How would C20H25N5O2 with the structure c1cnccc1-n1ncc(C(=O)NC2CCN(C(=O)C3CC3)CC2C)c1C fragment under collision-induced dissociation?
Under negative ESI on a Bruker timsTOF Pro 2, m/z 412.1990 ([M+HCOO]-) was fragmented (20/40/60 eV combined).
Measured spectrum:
strong (>30%): 93.045 158.072 366.192
weak (<5%): 367.034
